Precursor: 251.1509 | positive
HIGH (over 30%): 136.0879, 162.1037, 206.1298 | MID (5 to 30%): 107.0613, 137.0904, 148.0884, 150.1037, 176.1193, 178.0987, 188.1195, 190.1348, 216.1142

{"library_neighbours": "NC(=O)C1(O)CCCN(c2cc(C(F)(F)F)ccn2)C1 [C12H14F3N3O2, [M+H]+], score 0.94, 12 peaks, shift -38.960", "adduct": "[M+H]+", "formula": "C12H18N4O2", "smiles": "Cc1cnc(N2CCCC(O)(C(N)=O)C2)nc1C", "instrument": "Bruker timsTOF Pro 2", "collision_energy": "40 eV", "ccs": "153.5"}
